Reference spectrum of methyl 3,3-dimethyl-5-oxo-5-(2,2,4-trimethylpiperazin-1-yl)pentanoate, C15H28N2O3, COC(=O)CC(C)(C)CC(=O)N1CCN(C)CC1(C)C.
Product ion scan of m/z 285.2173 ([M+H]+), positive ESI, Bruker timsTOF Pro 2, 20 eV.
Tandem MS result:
- above 30% of base peak: 129.139 [C7H17N2+] / 157.086 [C8H13O3+]
- 5-30%: 129.092 [C7H13O2+] / 200.129 [C10H18NO3+] / 253.191 [C14H25N2O2+] / 285.218 [C15H29N2O3+]
- below 5%: 97.066 [C6H9O+] / 112.112 [C7H14N+] / 168.103 [C9H14NO2+]
